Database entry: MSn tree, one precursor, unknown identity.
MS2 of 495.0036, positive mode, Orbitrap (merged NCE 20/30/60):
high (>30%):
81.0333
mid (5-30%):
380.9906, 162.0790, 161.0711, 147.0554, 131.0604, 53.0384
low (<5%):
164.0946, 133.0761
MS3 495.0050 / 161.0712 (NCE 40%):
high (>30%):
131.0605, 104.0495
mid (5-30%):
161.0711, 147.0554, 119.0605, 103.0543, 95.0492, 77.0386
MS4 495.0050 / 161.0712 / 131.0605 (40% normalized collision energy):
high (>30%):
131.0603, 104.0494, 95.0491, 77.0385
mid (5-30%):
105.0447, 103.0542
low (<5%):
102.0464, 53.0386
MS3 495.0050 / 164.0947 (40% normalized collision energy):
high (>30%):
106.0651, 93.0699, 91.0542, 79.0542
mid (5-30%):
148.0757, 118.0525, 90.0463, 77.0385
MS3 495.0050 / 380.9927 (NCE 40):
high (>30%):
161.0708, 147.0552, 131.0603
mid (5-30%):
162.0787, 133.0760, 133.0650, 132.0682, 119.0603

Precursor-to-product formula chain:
C20H20BrN2O4S2+, minus C11H11BrO3S2 gives C9H9N2O+, minus CH2O gives C8H7N2+
C20H20BrN2O4S2+, minus C11H8BrO3S2 gives C9H12N2O+
ADDUCT	[M+H]+
FORMULA	C20H19BrN2O4S2
SMILES	COc1ccc(C=NNS(=O)(=O)c2ccc(Br)cc2)cc1CSCc1ccco1
